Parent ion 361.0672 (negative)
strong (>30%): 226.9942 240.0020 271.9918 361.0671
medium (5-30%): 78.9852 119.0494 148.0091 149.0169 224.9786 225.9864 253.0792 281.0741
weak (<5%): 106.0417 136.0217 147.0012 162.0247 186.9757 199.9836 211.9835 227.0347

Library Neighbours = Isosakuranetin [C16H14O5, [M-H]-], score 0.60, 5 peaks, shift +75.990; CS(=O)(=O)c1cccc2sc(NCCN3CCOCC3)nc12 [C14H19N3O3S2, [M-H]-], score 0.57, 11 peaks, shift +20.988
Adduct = [M-H]-
Formula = C17H18N2O3S2
Groups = sulfone; methoxy; benzene ring; thiazole
Smiles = O=S(C)(=O)c1cccc2sc(NCCc3ccc(OC)cc3)nc12
Instrument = Orbitrap ID-X
Collision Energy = NCE 45%
